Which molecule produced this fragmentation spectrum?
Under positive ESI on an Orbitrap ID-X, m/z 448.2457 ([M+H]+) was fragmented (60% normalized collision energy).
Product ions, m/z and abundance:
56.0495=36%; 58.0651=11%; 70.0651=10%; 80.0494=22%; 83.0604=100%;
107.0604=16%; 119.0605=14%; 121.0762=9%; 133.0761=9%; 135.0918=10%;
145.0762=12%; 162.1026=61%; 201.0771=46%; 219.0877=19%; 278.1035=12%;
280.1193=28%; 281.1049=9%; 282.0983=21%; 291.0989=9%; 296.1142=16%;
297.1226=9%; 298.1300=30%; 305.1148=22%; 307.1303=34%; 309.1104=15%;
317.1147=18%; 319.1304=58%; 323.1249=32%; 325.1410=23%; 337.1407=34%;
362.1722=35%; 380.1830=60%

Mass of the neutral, [M+H]+ basis: 448.2457 - 1.0073 = 447.2384 Da
Considering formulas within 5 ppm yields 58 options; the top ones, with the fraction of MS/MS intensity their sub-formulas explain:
C24H29N7O2 +0.3 ppm, 99%
C20H34FN3O7 +0.8 ppm, 94%
C24H37N3OS2 +1.4 ppm, 97%
Candidate C24H29N7O2 preferred (+0.3 ppm, RDBE 14); candidates such as C24H37N3OS2 achieve the same coverage only with more heteroatom kinds.
Product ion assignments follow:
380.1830 C19H22N7O2+, loss of C5H8
362.1722 C19H20N7O+, loss of C5H10O
319.1304 C17H15N6O+, loss of C7H15NO
201.0771 C10H9N4O+, loss of C14H21N3O
162.1026 C9H12N3+, loss of C15H18N4O2
83.0604 C4H7N2+, loss of C20H23N5O2
56.0495 C3H6N+, loss of C21H24N6O2
Putative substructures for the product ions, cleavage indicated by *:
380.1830 *n1c(=O)c(C(C)=O)c(C)c2cnc(Nc3ccc(N4CCNCC4)cn3)nc21
162.1026 *c1ccc(N2CCNCC2)cn1
83.0604 *N1CCNCC1
So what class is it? Organoheterocyclic compounds > Diazinanes > Piperazines
What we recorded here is Palbociclib, with formula C24H29N7O2 and SMILES CC(=O)c1c(C)c2cnc(Nc3ccc(N4CCNCC4)cn3)nc2n(C2CCCC2)c1=O.
